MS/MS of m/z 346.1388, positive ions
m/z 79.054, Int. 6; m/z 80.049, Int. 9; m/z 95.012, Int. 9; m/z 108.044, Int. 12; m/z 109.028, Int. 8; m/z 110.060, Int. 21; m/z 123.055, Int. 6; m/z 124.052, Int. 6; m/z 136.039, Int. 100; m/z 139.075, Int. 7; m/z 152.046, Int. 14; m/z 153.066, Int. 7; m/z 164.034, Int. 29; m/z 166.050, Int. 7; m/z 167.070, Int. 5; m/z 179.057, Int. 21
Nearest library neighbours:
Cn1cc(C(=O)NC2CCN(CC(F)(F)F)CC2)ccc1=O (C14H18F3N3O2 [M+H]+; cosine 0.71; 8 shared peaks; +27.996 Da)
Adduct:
[M+H]+
Possible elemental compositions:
C17H22ClF2NO2 (+2.3 ppm), C17H19N3O5 (-2.7 ppm), C8H21F2N9S2 (-4.1 ppm), C21H19N3S (+4.5 ppm); 30 CHNOPSFCl formulas within 5 ppm
Based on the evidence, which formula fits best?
C17H19N3O5
Annotate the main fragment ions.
179.057 C9H9NO3+; 136.039 C7H6NO2+; 110.060 C6H8NO+
What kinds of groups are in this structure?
amide; methoxy; benzene ring; pyridine
Any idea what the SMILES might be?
COc1cc(OC)c(OC)cc1C=NNC(=O)c1ccc(=O)n(C)c1
MS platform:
Orbitrap ID-X
Energy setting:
NCE 60%
